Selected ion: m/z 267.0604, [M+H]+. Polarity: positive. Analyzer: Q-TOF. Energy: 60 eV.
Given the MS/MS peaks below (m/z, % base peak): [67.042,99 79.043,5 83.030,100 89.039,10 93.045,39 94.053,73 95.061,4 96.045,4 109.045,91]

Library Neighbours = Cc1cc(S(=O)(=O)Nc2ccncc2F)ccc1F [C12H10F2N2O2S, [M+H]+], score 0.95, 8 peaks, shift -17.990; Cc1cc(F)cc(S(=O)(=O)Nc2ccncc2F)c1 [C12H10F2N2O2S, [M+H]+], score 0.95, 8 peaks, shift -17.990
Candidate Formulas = C12H11FN2O2S (+2.2 ppm), C9H10ClF3N4 (-5.6 ppm), C8H11FN2O7 (-7.2 ppm); 38 CHNOPSFCl formulas within 10 ppm
Formula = C12H11FN2O2S
Smiles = c1cc(S(=O)(=O)Nc2ccncc2)cc(C)c1F
